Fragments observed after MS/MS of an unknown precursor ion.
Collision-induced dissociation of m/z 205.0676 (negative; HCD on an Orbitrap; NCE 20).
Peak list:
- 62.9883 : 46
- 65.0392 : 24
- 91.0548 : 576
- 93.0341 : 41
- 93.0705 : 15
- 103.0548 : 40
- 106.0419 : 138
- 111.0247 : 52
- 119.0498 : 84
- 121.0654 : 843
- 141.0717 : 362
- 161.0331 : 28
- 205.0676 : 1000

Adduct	[M-H]-
Formula	C9H12F2O3
Groups	carboxylic acid
Smiles	O=C(O)C1(C2CCOCC2)CC1(F)F
